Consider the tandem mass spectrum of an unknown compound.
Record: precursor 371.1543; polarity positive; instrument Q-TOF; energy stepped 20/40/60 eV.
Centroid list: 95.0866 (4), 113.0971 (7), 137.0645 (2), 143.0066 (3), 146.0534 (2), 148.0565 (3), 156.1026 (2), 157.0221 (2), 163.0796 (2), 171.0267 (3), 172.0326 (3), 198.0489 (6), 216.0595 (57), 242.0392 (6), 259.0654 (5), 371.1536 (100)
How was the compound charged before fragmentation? [M+H]+. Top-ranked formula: C18H24ClFN2O3. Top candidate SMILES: CCC(NC(=O)N1CCOC(c2ccc(F)c(Cl)c2)C1)C1CCCO1.
